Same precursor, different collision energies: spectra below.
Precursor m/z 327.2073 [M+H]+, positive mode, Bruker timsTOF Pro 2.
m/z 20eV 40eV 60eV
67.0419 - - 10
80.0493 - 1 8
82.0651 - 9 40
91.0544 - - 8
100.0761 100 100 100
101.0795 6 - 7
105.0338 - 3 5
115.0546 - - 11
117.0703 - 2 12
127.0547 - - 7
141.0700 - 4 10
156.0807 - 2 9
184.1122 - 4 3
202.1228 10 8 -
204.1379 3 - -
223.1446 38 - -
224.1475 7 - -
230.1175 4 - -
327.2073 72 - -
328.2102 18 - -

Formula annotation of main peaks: 223.1446 C12H19N2O2+; 117.0703 C9H9+; 115.0546 C9H7+; 100.0761 C5H10NO+; 82.0651 C5H8N+; 67.0419 C4H5N+. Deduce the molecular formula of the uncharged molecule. C20H26N2O2. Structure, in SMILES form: O=C(NCC1=CCCC1)N1CCCC2OC(c3ccccc3)CC21.
